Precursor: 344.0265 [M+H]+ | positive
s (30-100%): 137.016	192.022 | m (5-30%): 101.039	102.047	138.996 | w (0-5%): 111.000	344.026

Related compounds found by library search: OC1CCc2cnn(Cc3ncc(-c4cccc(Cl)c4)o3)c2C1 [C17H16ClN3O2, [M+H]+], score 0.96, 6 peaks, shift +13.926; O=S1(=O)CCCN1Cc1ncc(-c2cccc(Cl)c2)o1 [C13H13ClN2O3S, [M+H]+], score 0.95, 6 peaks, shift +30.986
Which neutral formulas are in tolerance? C10H14FNO7S2 (-1.0 ppm), C16H10ClN3O2S (+2.9 ppm), C9H9F3N3O6P (+3.3 ppm), C8H17Cl2F2N3OS2 (+9.9 ppm); 114 CHNOPSFCl formulas within 10 ppm
From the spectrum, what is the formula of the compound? C16H10ClN3O2S
Determine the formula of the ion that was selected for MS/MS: C16H11ClN3O2S+
Peak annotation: 192.022 C10H7ClNO+; 111.000 C6H4Cl+
Structure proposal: O=c1c2sccc2ncn1Cc1ncc(-c2ccc(Cl)cc2)o1
Instrument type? Bruker timsTOF Pro 2
Energy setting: stepped 20/40/60 eV
Collision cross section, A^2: 182.0
